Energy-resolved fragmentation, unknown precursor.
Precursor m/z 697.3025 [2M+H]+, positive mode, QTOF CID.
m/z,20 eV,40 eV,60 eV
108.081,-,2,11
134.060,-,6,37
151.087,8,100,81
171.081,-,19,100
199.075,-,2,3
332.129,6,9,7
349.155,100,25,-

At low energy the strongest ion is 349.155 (C21H21N2O3+), but at high energy 171.081 (C12H11O+) outgrows it.
Main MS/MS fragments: 349.155 C21H21N2O3+, 171.081 C12H11O+, 151.087 C8H11N2O+, 134.060 C8H8NO+, 108.081 C7H10N+
Which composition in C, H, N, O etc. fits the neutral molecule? C21H20N2O3
SMILES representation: COc1ccc2cccc(CC(=O)Nc3ccc(C(N)=O)c(C)c3)c2c1
